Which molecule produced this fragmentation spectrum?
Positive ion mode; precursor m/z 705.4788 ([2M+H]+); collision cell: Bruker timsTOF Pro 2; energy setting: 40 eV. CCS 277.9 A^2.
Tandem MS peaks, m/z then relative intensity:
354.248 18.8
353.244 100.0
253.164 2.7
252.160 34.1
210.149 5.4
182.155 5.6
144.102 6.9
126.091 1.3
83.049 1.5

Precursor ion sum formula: C38H65N4O8+. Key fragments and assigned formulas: 353.244 C19H33N2O4+; 252.160 C14H22NO3+; 144.102 C7H14NO2+. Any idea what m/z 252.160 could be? C14H22NO3+. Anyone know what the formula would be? C19H32N2O4. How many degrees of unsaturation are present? 5. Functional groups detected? amide; morpholine. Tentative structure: CC(C)(C)C(=O)NC1CCC(C(=O)N2CCOC3(CCOC3)C2)CC1.
